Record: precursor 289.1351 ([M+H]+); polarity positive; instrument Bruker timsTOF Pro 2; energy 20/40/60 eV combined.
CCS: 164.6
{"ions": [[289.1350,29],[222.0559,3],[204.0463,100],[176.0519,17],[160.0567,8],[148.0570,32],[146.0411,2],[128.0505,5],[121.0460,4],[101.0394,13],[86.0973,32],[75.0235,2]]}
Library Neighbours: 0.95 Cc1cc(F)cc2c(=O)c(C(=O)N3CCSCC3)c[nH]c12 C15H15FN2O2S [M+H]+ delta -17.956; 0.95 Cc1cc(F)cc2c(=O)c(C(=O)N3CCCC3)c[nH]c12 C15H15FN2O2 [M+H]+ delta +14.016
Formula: C16H17FN2O2
Fragments: 204.0463 C11H7FNO2+; 176.0519 C10H7FNO+; 160.0567 C10H7FN+; 148.0570 C9H7FN+; 86.0973 C5H12N+
Groups: amide, benzene ring, pyridine, piperidine, aryl fluoride
Smiles: Cc1cc(F)cc2c(=O)c(C(=O)N3CCCCC3)c[nH]c12
